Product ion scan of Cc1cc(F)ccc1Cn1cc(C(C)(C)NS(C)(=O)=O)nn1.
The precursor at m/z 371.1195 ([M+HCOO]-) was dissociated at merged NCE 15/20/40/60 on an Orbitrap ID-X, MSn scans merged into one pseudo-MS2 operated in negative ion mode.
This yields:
<pre>
- 325.1138:100
- 203.0608:10
- 190.0786:40
- 162.0725:4
- 136.0568:6
- 135.0615:3
- 134.0410:3
- 134.0281:12
- 109.0458:8
- 108.0568:24
- 93.9967:34
- 81.0458:4
- 78.9858:4
- 78.9733:7
- 63.9623:4
- 44.9978:18
</pre>
